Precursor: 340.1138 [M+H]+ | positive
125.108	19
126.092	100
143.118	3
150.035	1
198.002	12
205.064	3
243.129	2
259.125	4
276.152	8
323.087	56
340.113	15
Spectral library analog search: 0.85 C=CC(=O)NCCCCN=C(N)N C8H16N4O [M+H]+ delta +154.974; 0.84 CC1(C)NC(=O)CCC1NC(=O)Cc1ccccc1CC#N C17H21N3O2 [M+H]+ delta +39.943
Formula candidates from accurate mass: C15H21N3O2S2 (-2.9 ppm), C15H18FN3O3S (+3.6 ppm), C12H23Cl2N5S (+4.1 ppm), C10H16F3N7OS (-7.0 ppm); 74 CHNOPSFCl formulas within 10 ppm
What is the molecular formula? C15H18FN3O3S
Exercise: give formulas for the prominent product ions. 323.087 C15H16FN2O3S+; 126.092 C7H12NO+; 125.108 C7H13N2+
Which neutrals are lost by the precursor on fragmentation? H3N (ammonia) to 323.087
Candidate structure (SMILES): C1CCC(CC(N)=O)CN1S(=O)(=O)c1c[nH]c2cccc(F)c12
Instrument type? Bruker timsTOF Pro 2
CE: 20 eV
